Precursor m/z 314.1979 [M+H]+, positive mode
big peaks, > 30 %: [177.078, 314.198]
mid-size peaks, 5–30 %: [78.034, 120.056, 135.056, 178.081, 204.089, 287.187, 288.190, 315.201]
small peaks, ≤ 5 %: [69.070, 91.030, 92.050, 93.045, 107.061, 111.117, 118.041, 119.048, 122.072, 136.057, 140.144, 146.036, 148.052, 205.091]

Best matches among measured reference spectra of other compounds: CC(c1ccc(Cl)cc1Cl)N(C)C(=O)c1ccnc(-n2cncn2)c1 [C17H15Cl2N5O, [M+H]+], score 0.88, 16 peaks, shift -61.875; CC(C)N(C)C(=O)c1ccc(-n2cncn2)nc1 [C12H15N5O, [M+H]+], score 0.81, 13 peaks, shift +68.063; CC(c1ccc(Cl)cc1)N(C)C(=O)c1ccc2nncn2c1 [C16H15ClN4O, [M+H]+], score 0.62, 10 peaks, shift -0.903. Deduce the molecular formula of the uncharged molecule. C17H23N5O. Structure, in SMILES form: CN(C(=O)c1ccnc(-n2cncn2)c1)C1CCCCCCC1. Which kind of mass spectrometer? Bruker timsTOF Pro 2. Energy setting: 20/40/60 eV combined. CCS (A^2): 187.0.
